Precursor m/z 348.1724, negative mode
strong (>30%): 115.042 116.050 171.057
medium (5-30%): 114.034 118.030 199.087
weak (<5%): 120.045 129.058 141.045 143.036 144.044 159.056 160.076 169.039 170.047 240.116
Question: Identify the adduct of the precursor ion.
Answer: [M-H]-
Question: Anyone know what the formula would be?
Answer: C21H23N3O2
Question: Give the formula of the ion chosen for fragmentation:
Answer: C21H22N3O2-
Question: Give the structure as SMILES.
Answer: COc1ccccc1N1CCC(CNC(=O)c2ccc3cc[nH]c3c2)C1
Question: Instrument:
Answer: Bruker timsTOF Pro 2
Question: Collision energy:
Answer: 60 eV
Question: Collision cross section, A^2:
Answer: 199.8
